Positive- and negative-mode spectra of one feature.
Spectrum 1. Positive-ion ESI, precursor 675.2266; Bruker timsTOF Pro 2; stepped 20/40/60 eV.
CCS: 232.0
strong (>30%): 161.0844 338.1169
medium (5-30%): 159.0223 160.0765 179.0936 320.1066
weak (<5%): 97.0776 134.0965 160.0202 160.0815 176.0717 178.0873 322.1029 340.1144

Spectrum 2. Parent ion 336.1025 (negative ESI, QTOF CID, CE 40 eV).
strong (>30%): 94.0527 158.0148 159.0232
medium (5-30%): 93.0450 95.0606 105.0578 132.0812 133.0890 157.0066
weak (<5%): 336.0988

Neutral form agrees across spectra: 337.1097 from 675.2266 as [2M+H]+, 337.1098 from 336.1025 as [M-H]-.
formula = C15H19N3O4S
fragments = from the [2M+H]+ precursor, 338.1169 C15H20N3O4S+; 320.1066 C15H18N3O3S+; 160.0765 C10H10NO+; 159.0223 C5H7N2O2S+; 97.0776 C5H9N2+
smiles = Cc1c(S(=O)(=O)N(C)c2cccc(CCC(=O)O)c2)cnn1C
